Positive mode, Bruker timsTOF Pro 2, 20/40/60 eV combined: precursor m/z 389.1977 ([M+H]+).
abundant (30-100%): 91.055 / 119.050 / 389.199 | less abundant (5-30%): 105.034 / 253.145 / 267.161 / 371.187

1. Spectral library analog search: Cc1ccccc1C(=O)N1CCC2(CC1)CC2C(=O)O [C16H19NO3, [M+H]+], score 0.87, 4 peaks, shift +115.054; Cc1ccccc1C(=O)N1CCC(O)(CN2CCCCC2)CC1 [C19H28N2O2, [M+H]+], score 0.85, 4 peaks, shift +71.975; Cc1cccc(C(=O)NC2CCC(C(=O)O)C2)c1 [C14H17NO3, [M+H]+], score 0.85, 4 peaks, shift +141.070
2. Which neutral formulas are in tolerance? C23H24N4O2 (+1.3 ppm), C18H25ClN8 (+3.5 ppm), C13H30F2N6OS2 (+3.5 ppm); 88 CHNOPSFCl formulas within 10 ppm
3. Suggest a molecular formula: C23H24N4O2
4. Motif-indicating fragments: 105.034 = benzoyl
5. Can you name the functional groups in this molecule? amide, benzene ring, piperidine, pyrazole
6. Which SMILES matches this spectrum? n1[nH]cc(NC(=O)c2ccccc2)c1C1CCCN(C(=O)c2ccccc2C)C1
